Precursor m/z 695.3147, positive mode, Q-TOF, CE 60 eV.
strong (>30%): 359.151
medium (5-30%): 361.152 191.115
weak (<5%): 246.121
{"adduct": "[2M+Na]+", "formula": "C16H24N4O2S", "smiles": "Cc1cnc(CCNC(=O)N2CCCN(C(=O)C3CC3)CC2)s1", "name": "4-cyclopropanecarbonyl-N-[2-(5-methyl-1,3-thiazol-2-yl)ethyl]-1,4-diazepane-1-carboxamide"}
